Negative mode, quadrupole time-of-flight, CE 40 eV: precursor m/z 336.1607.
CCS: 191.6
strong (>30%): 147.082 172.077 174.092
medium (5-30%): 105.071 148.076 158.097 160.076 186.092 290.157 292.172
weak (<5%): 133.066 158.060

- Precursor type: [M-H]-
- Neutral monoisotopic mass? 337.1678
- State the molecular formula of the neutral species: C21H23NO3
- Major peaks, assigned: 174.092 C11H12NO-, 172.077 C11H10NO-, 147.082 C10H11O-
- Key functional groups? carboxylic acid, amide, benzene ring, piperidine
- Any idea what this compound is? 2-[1-(3,4-dimethylbenzoyl)piperidin-4-yl]benzoic acid
- SMILES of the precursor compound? Cc1ccc(C(=O)N2CCC(c3ccccc3C(=O)O)CC2)cc1C
